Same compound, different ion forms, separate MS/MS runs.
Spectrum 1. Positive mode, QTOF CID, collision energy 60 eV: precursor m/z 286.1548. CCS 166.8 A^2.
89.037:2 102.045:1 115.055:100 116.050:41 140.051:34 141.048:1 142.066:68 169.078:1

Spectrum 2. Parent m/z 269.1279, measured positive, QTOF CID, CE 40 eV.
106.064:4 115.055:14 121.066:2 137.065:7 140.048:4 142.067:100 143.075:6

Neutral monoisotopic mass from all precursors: 285.1475 from 286.1548 as [M+H]+, 285.1472 from 269.1279 as [M+H-NH3]+.
Q: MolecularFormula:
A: C16H19N3O2
Q: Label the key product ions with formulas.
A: from the [M+H-NH3]+ precursor, 143.075 C10H9N+; 142.067 C10H8N+
Q: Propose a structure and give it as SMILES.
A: CCCC(NC(=O)c1nccc2c(C)cccc12)C(N)=O
